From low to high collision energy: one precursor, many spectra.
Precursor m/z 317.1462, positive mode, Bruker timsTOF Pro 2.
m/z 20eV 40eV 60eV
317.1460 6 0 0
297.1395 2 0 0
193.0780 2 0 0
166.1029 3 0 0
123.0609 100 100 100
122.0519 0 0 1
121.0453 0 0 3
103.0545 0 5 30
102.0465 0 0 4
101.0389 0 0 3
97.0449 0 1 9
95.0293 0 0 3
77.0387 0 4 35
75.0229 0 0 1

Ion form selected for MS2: [M+H]+
Assign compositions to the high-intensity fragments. 123.0609 C8H8F+; 103.0545 C8H7+; 77.0387 C6H5+
Suggest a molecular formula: C18H18F2N2O
Candidate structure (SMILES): Cc1cc(CNC2CCN(c3ccccc3F)C2=O)ccc1F
